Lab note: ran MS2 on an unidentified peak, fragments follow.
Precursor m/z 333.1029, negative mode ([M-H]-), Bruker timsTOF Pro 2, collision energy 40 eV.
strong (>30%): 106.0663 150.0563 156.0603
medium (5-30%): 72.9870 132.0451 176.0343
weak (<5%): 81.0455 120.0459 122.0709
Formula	C15H18N4O3S
Smiles	c1ccc(C(=O)O)cc1CNC(=O)Nc1nnc(C(C)(C)C)s1
